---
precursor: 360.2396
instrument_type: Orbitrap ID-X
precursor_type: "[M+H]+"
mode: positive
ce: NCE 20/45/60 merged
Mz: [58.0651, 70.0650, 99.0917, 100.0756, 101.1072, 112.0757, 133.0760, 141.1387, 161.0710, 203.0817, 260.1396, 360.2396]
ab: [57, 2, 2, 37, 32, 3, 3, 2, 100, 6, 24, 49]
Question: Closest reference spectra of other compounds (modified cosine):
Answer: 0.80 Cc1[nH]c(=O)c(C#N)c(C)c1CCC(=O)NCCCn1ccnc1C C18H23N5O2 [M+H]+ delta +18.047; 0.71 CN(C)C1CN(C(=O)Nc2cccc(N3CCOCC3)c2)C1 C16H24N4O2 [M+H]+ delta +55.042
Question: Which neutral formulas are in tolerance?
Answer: C11H31ClFN9O (-0.2 ppm), C19H29N5O2 (+0.6 ppm), C18H33NO6 (+4.3 ppm), C18H34ClN3O2 (-4.5 ppm); 12 CHNOPSFCl formulas within 5 ppm
Question: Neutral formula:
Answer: C19H29N5O2
Question: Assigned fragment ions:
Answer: 260.1396 C14H18N3O2+, 203.0817 C11H11N2O2+, 161.0710 C9H9N2O+, 133.0760 C8H9N2+, 101.1072 C5H13N2+, 100.0756 C5H10NO+, 58.0651 C3H8N+
Question: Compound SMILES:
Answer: Cc1[nH]c(=O)c(C#N)c(C)c1CCC(=O)NCC(C)N1CCN(C)CC1
